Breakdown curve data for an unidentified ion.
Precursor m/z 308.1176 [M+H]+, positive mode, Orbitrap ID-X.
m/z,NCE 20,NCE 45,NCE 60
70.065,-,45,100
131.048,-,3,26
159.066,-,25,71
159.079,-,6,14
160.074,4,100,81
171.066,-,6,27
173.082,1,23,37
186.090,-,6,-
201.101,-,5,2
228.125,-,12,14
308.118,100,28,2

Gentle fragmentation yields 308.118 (C13H18N5O2S+) as the main ion, while stronger fragmentation makes 70.065 (C4H8N+) the main ion.
fragments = 228.125 C12H14N5+; 173.082 C9H9N4+; 171.066 C9H7N4+; 160.074 C8H8N4+; 159.066 C8H7N4+; 131.048 C7H5N3+; 70.065 C4H8N+
formula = C13H17N5O2S
smiles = c1nc(N2CCC(N(C)S(C)(=O)=O)C2)c2cccnc2n1
